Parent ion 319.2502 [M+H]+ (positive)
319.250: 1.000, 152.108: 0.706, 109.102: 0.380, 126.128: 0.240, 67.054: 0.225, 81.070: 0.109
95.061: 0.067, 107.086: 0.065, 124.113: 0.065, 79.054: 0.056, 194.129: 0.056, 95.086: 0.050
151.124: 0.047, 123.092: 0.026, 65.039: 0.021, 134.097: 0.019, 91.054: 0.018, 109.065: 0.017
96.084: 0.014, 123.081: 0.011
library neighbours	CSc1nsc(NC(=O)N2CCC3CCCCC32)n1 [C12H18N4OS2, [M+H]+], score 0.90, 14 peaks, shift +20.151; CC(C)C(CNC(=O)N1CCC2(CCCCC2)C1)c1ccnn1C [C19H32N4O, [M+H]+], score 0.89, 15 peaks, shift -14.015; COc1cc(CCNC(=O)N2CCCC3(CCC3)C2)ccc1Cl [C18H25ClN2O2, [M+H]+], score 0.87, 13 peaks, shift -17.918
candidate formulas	C16H35N2O2P (-2.2 ppm), C18H30N4O (+3.0 ppm), C11H27FN10 (+7.9 ppm); 8 CHNOPSFCl formulas within 10 ppm
formula	C18H30N4O
fragments	152.108 C9H14NO+; 126.128 C8H16N+; 109.102 C8H13+; 81.070 C6H9+; 67.054 C5H7+
smiles	CC(C)C(CNC(=O)N1CCC2(CCCC2)C1)c1ccnn1C
instrument	Bruker timsTOF Pro 2
collision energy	stepped 20/40/60 eV
ccs	183.9
